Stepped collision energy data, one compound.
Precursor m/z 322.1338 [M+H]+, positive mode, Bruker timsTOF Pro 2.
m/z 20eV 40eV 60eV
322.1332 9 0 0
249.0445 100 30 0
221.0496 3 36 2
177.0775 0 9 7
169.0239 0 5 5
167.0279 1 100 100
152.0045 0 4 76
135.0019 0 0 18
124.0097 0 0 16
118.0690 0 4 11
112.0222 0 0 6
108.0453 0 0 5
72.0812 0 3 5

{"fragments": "249.0445 C10H9N4O2S+; 221.0496 C9H9N4OS+; 118.0690 C5H12NS+", "formula": "C14H19N5O2S", "smiles": "CCN(CC)C(=O)CSc1nncn1-c1ccc(OC)nc1", "name": "N,N-diethyl-2-{[4-(6-methoxypyridin-3-yl)-4H-1,2,4-triazol-3-yl]sulfanyl}acetamide"}
